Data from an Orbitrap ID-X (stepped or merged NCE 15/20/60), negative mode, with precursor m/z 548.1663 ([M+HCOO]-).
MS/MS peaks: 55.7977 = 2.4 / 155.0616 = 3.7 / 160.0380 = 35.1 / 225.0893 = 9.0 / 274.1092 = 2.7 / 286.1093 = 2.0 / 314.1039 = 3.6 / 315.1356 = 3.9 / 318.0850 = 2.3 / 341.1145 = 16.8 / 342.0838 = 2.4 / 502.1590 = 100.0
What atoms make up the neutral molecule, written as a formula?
C26H20F3N7O
What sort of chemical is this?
Benzene and substituted derivatives / Anilides
Identify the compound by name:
NVP-BHG712
Assigned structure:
Cc1ccc(C(=O)Nc2cccc(C(F)(F)F)c2)cc1Nc1nc(-c2cccnc2)nc2c1cnn2C
